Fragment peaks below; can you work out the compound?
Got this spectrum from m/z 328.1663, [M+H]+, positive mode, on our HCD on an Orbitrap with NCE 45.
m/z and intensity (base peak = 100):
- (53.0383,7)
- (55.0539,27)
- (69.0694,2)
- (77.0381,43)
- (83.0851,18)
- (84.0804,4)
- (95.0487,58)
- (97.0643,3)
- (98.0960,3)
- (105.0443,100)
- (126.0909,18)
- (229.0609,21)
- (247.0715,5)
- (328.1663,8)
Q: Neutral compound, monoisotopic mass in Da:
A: 327.1583
Q: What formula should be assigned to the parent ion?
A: C18H22N3O3+
Q: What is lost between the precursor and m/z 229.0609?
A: C6H13N
Q: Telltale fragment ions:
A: 84.0804 = tetrahydropyridinium (piperidine type); 77.0381 = phenyl
Q: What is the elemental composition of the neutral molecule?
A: C18H21N3O3
Q: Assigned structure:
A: COc1cc(=O)n(-c2ccccc2)nc1C(=O)N1CCC(C)CC1
